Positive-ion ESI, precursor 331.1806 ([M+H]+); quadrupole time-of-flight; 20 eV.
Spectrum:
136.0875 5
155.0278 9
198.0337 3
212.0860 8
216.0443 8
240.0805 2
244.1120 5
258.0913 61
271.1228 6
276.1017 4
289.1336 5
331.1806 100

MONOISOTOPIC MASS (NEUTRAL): 330.1726
Major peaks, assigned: 258.0913 C10H16N3O3S+, 212.0860 C9H14N3OS+, 155.0278 C6H7N2OS+
Write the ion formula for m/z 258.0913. C10H16N3O3S+
From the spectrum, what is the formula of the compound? C14H26N4O3S
Unsaturation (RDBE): 4
Which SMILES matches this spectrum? CCN(CC)S(=O)(=O)c1c(C)nn(CC(=O)NC(C)C)c1C
Identity: 2-[4-(diethylsulfamoyl)-3,5-dimethyl-1H-pyrazol-1-yl]-N-(propan-2-yl)acetamide
